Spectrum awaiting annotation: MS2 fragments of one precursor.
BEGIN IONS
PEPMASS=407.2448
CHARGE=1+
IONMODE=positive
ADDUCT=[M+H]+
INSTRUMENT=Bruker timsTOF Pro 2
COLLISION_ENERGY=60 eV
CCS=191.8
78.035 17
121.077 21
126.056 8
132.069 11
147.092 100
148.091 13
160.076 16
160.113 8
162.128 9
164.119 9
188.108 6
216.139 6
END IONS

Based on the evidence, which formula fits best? C24H30N4O2. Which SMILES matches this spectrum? Cc1cc(C)c2c(c1)N(C(=O)CCC(=O)N1CCN(c3ccccn3)CC1)CCC2.
